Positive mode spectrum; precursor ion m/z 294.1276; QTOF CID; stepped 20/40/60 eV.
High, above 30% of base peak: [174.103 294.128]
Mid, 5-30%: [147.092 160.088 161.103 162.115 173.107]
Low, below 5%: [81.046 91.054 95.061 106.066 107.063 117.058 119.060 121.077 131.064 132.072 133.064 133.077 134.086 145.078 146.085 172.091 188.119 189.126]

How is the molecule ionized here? [M+H]+. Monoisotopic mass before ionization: 293.1198. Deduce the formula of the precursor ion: C14H20N3O2S+. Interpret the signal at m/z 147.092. C9H11N2+. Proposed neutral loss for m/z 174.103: C4H8O2S. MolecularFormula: C14H19N3O2S. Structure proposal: Cn1nccc1C1=CC2CCC(C1)N2S(=O)(=O)C1CC1.
